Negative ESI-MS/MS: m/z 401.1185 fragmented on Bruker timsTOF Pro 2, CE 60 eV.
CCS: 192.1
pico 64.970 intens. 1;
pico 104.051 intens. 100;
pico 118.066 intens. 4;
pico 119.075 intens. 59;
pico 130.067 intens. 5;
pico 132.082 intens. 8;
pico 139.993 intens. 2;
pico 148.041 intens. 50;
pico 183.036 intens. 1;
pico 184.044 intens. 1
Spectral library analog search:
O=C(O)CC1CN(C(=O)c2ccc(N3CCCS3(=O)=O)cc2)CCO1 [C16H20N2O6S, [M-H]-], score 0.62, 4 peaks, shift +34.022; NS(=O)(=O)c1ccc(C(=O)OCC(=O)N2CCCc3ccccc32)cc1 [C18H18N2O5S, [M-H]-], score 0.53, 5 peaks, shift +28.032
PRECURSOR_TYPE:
[M-H]-
Formula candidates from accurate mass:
C20H22N2O5S (+2.1 ppm), C12H18N8O8 (+2.5 ppm), C16H23F4O5P (+9.6 ppm), C12H21F3N6O4S (-9.8 ppm); 176 CHNOPSFCl formulas within 10 ppm
Write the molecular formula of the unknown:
C20H22N2O5S
Fragment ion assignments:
148.041 C8H6NO2-; 132.082 C9H10N-; 130.067 C9H8N-; 119.075 C8H9N-; 104.051 C7H6N-
Groups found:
ester; amide; sulfonamide; benzene ring
Structural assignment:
CCNS(=O)(=O)c1ccc(C(=O)OCC(=O)N2CCCc3ccccc32)cc1
